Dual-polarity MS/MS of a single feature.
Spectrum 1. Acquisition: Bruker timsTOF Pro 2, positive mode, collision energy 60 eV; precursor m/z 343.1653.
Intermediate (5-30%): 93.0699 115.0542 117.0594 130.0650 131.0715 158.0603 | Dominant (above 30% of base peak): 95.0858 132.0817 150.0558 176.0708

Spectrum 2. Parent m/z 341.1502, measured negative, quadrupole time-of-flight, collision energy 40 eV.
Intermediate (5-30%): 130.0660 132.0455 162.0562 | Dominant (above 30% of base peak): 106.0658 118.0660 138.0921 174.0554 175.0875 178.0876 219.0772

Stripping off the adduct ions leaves 342.1580 from 343.1653 as [M+H]+; 342.1575 from 341.1502 as [M-H]-.
formula	C19H22N2O4
fragments	from the [M+H]+ precursor, 176.0708 C10H10NO2+, 150.0558 C8H8NO2+, 132.0817 C9H10N+, 130.0650 C9H8N+, 95.0858 C7H11+
smiles	O=C(O)c1ccc2c(c1)CCC(NC(=O)C1CCCC13CC3)C(=O)N2
